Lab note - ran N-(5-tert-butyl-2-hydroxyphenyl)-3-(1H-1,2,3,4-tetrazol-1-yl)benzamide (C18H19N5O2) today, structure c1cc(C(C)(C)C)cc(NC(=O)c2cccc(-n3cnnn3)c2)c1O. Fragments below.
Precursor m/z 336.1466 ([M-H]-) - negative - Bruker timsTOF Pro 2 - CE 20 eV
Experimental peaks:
336.148[100] [C18H18N5O2-]; 308.141[81]; 290.131[68]; 190.087[7] [C11H12NO2-]; 117.045[6]; 281.131[4]; 251.070[3]; 275.107[3]
Ion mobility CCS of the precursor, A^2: 189.0
